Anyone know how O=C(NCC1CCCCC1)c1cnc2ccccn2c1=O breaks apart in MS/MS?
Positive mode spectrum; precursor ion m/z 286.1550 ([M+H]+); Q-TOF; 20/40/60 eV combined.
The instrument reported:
strong (>30%): 173.035 [C9H5N2O2+]
medium (5-30%): 78.035 [C5H4N+] 105.045 286.156 [C16H20N3O2+]
weak (<5%): 172.051 [C9H6N3O+]
Collision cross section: 168.5
